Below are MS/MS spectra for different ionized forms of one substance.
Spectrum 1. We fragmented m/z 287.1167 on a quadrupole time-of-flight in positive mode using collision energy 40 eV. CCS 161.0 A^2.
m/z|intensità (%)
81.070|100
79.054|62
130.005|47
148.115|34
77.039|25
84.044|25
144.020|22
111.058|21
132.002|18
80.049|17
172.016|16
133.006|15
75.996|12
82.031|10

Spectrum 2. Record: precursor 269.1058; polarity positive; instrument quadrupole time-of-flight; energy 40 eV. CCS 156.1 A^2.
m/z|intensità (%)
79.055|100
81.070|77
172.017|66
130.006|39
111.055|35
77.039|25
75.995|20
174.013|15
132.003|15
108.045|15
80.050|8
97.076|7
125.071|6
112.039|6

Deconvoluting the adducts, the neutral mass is 286.1094 from 287.1167 as [M+H]+, 286.1091 from 269.1058 as [M+H-H2O]+.
What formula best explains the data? C13H19ClN2O3. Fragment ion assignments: from the [M+H-H2O]+ precursor, 172.017 C7H7ClNO2+, 130.006 C5H5ClNO+, 81.070 C6H9+, 79.055 C6H7+, 77.039 C6H5+. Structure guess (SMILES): Cc1noc(Cl)c1CCC(=O)NCCC1(O)CCC1.
